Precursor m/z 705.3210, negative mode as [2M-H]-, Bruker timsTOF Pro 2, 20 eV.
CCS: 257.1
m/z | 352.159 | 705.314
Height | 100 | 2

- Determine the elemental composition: C18H24FNO5
- The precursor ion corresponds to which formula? C36H47F2N2O10-
